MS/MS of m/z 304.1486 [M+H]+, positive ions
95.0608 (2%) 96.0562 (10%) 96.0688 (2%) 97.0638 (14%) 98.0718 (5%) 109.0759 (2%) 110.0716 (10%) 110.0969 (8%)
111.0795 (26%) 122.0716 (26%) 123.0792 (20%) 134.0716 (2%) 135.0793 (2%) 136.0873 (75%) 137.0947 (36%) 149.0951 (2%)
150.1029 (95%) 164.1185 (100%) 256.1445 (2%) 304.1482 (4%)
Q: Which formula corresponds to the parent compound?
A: C16H21N3OS
Q: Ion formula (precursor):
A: C16H22N3OS+
Q: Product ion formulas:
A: 164.1185 C9H14N3+; 150.1029 C8H12N3+; 136.0873 C7H10N3+; 122.0716 C6H8N3+; 110.0716 C5H8N3+; 96.0562 C4H6N3+
Q: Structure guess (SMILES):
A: c1ccc(OC)c(SCc2nnc3n2CCCCCC3)c1
Q: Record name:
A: 3-{[(2-methoxyphenyl)sulfanyl]methyl}-5H,6H,7H,8H,9H,10H-[1,2,4]triazolo[4,3-a]azocine
Q: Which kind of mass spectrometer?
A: Bruker timsTOF Pro 2
Q: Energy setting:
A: 40 eV
Q: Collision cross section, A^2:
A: 168.8
